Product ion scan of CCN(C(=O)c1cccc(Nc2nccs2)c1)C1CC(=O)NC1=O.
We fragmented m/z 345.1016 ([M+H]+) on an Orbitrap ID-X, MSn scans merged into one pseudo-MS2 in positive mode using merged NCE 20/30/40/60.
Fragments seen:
strong (>30%): 203.0275 [C10H7N2OS+]	175.0324 [C9H7N2S+]	131.0603 [C8H7N2+] | medium (5-30%): 174.0247 [C9H6N2S+]	104.0494 [C7H6N+]	148.0214	134.0058	95.0491	90.0338 [C6H4N+]	193.0430	77.0385 [C6H5+]	51.0229 [C4H3+]
